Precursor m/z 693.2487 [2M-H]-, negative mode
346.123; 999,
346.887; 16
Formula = C20H17N3O3
Instrument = Bruker timsTOF Pro 2
Collision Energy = 20 eV
Ccs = 259.6
